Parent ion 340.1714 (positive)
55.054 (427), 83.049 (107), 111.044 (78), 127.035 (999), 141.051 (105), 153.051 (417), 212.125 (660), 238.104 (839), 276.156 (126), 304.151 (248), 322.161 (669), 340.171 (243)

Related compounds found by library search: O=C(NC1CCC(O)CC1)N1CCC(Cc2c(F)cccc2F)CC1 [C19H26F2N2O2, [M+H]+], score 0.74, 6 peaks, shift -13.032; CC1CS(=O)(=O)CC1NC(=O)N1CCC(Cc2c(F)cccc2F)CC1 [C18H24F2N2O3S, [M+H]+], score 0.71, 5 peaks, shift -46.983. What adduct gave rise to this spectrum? [M+H]+. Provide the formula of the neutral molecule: C18H23F2NO3. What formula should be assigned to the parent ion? C18H24F2NO3+. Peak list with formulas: 322.161 C18H22F2NO2+, 304.151 C18H20F2NO+, 276.156 C17H20F2N+, 238.104 C13H14F2NO+, 212.125 C12H16F2N+, 153.051 C9H7F2+, 127.035 C7H5F2+, 55.054 C4H7+. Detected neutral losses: H2O (water) to 322.161; H4O2 (two waters) to 304.151. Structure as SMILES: O=C(C(O)C1(O)CCC1)N1CCC(Cc2cc(F)ccc2F)CC1. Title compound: 1-{4-[(2,5-difluorophenyl)methyl]piperidin-1-yl}-2-hydroxy-2-(1-hydroxycyclobutyl)ethan-1-one. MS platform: Orbitrap ID-X. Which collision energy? stepped or merged NCE 20/30/60.
